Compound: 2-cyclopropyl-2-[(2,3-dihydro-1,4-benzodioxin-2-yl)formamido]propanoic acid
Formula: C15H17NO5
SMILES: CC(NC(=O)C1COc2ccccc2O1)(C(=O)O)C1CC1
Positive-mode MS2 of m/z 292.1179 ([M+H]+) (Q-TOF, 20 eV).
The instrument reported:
292.1188, 40
274.1086, 7
264.1241, 4
246.1134, 100
229.0871, 7
220.0975, 6
218.1185, 13
201.0919, 8
192.0661, 4
184.0974, 12
180.0666, 47
138.0924, 6
135.0450, 70
130.0876, 4
113.0607, 52
112.0764, 8
95.0502, 19
85.0658, 4
84.0820, 15
Ion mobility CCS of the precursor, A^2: 159.2
